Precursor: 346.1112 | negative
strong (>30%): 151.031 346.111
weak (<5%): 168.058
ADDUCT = [M-H]-
NEUTRAL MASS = 347.1194
FORMULA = C16H15F2N5O2
FRAGMENTS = 151.031 C7H4FN2O-
RDBE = 11
SMILES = Cc1nc(N2CCN(c3nc4ccc(F)cc4o3)CC2)[nH]c(=O)c1F
NAME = 5-fluoro-2-[4-(6-fluoro-1,3-benzoxazol-2-yl)piperazin-1-yl]-6-methyl-3,4-dihydropyrimidin-4-one
INSTRUMENT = Orbitrap ID-X
COLLISION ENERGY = merged NCE 20/30/60
